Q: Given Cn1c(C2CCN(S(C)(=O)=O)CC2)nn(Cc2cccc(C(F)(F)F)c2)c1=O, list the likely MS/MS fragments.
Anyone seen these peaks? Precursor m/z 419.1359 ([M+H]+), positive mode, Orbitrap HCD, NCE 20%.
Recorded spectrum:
+++ (above 30% of base peak) | 399.1295 [C17H21F2N4O3S+]	419.1355 [C17H22F3N4O3S+]
++ (5-30%) | 159.0416 [C8H6F3+]	300.1382	320.1440	377.1280	379.1225 [C17H20FN4O3S+]
+ (below 5%) | 158.0271	315.1247	359.1173 [C17H19N4O3S+]
